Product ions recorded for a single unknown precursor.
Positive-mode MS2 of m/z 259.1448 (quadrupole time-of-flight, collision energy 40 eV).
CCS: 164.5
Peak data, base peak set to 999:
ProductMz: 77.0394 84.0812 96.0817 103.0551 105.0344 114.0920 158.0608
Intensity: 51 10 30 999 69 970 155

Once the [M+H]+ adduct is accounted for, M = 259.1448 - 1.0073 = 258.1375 Da.
10 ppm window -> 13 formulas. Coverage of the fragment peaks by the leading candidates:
C8H18N8S 0.0 ppm, 93%
C6H20FN6O2P +2.3 ppm, 90%
C15H18N2O2 +2.7 ppm, 100%
C8H15FN8O +8.7 ppm, 100%
Coverage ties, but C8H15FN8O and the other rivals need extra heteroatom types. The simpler C15H18N2O2 is right (+2.7 ppm; RDBE 8).
Breaking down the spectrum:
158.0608 C10H8NO+, loss of C5H11NO
114.0920 C6H12NO+, loss of C9H7NO
96.0817 C6H10N+, loss of C9H9NO2
77.0394 C6H5+, loss of C9H14N2O2; phenyl
Identification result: 1-[(5-phenyl-1,3-oxazol-2-yl)methyl]piperidin-4-ol (C15H18N2O2) with SMILES OC1CCN(Cc2ncc(-c3ccccc3)o2)CC1.
